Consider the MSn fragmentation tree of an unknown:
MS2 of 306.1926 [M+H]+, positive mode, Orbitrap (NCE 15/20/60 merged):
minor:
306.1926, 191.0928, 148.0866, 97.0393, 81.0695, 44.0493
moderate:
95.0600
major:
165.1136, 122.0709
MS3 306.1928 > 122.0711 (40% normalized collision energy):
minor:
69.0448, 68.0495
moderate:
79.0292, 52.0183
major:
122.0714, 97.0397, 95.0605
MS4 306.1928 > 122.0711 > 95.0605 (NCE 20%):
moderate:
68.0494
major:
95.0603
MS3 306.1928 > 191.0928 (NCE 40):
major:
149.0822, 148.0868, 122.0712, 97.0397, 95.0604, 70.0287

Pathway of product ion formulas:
C15H24N5O2+ -(C9H16N2O2)-> C6H8N3+ -(CHN)-> C5H7N2+
C15H24N5O2+ -(C6H13NO)-> C9H11N4O+
- What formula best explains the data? C15H23N5O2
- Structure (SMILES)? O=C(NC1CCC(O)CC1)N1CCN(c2cnccn2)CC1
- So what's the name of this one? 4-(pyrazin-2-yl)-N-[(1r,4r)-4-hydroxycyclohexyl]piperazine-1-carboxamide
